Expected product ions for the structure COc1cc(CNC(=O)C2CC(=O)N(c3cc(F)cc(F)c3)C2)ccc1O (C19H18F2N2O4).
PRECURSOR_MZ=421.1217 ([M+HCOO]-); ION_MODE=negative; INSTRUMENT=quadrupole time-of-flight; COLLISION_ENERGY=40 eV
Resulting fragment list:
+++ above 30% of base peak at m/z 98.025 [C4H4NO2-] / 234.078 [C12H12NO4-].
++ 5-30% at m/z 239.065 [C11H9F2N2O2-].
+ below 5% at m/z 70.030 [C3H4NO-] / 206.081 [C11H12NO3-].
Ion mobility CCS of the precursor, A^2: 195.0
